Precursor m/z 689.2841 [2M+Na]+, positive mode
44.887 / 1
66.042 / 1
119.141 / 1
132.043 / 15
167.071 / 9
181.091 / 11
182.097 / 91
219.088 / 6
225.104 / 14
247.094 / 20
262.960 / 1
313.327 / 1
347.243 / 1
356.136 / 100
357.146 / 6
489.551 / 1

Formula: C20H19N3O2
Fragments: 356.136 C20H19N3NaO2+; 182.097 C13H12N+; 132.043 C6H7NNaO+
Smiles: Cc1cccc(C(NC(=O)c2cc(C3CC3)on2)c2ccccn2)c1
Instrument: Bruker timsTOF Pro 2
Collision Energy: 60 eV
Ccs: 275.0
